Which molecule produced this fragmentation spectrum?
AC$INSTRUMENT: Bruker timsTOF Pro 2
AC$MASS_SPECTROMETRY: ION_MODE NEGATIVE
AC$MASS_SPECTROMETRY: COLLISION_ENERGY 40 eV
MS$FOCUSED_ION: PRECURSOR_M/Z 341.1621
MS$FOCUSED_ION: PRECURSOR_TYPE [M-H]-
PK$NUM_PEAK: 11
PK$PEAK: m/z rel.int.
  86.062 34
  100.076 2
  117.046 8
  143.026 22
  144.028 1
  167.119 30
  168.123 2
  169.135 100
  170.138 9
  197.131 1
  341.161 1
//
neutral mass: 342.1692
precursor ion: C18H21N4O3-
fragments: 169.135 C9H17N2O-; 167.119 C9H15N2O-; 86.062 C4H8NO-
formula: C18H22N4O3
rdbe: 10
groups: amide; nitrile; benzene ring; piperidine
smiles: O=C(Nc1cccc(C#N)c1)C(=O)N1CCCC(NC(=O)C(C)C)C1
